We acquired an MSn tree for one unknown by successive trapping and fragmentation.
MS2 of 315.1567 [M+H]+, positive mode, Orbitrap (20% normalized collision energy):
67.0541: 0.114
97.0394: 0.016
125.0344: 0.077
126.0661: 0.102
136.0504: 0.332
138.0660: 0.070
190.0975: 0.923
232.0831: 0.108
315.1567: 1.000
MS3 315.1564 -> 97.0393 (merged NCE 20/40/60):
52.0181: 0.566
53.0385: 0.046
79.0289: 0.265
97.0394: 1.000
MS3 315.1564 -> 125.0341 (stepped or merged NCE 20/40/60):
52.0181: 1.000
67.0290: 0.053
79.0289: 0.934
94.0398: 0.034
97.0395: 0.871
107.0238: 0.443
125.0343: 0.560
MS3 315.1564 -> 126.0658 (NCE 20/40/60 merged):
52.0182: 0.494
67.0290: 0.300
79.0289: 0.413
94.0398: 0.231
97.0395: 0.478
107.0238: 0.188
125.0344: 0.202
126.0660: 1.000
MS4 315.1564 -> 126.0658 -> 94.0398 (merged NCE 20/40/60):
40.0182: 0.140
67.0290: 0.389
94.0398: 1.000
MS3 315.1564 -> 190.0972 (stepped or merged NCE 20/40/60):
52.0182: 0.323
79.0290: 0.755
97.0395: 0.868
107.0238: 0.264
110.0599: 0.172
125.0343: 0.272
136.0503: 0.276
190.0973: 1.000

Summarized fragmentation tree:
C15H19N6O2+ -(C11H14N4O)-> C4H5N2O+
C15H19N6O2+ -(C10H11N3O)-> C5H8N3O+ -(CH4O)-> C4H4N3+
C15H19N6O2+ -(C5H7N3O)-> C10H12N3O+
Formula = C15H18N6O2
Smiles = COc1nccnc1NC1CCN(C(=O)c2cnccn2)CC1
Name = 3-METHOXY-N-[1-(PYRAZINE-2-CARBONYL)PIPERIDIN-4-YL]PYRAZIN-2-AMINE
